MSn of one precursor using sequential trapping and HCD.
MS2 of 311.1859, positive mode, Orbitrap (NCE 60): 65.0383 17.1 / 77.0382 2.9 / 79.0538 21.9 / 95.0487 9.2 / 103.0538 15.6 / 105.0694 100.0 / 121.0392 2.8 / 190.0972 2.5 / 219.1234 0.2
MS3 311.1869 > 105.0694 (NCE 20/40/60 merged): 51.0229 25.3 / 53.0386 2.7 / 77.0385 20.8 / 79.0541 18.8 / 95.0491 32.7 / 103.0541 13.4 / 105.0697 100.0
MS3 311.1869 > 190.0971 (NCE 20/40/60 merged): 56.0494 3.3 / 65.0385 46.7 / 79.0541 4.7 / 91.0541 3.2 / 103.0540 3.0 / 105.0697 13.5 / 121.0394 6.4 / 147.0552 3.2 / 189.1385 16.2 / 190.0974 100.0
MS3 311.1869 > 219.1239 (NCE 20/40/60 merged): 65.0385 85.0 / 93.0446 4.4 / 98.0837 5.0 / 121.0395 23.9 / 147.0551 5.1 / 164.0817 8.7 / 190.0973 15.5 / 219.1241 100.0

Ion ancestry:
C18H23N4O+ -(C10H14N4O)-> C8H9+
C18H23N4O+ -(C8H11N)-> C10H12N3O+
C18H23N4O+ -(C7H8)-> C11H15N4O+
Ion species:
[M+H]+
Q: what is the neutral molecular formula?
C18H22N4O
Compound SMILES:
Cc1nnccc1C(=O)N1CCN(CCc2ccccc2)CC1
